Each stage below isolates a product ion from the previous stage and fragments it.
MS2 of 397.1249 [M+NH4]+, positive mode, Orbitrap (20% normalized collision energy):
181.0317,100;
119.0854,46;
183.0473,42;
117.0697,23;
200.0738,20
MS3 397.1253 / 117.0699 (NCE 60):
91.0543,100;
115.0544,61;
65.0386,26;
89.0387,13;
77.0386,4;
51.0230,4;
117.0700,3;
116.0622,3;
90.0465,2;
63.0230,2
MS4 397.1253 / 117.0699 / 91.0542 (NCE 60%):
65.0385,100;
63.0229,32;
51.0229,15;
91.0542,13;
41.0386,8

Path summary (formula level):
C18H25N2O4S2+, minus C9H16N2O4S2 gives C9H9+, minus C2H2 gives C7H7+
formula	C18H21NO4S2
smiles	Cc1ccc(CCS(=O)(=O)NC2CS(=O)(=O)Cc3ccccc32)cc1
